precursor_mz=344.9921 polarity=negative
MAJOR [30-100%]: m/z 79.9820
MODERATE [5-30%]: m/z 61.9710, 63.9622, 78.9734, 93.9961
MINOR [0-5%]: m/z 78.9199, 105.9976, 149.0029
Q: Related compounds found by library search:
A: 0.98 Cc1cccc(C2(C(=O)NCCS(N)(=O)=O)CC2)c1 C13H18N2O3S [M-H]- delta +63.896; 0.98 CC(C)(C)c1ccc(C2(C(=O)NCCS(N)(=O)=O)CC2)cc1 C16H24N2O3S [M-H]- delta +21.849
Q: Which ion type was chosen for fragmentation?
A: [M-H]-
Q: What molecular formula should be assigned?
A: C12H15BrN2O3S
Q: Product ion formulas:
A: 93.9961 CH4NO2S-; 79.9820 H2NO2S-; 78.9734 HNO2S-; 78.9199 Br-; 63.9622 O2S-; 61.9710 NOS-
Q: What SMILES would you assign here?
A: NS(=O)(=O)CCNC(=O)C1(c2ccc(Br)cc2)CC1
Q: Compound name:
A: 1-(4-bromophenyl)-N-(2-sulfamoylethyl)cyclopropane-1-carboxamide
Q: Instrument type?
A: Bruker timsTOF Pro 2
Q: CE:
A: 40 eV
Q: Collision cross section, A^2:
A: 172.7
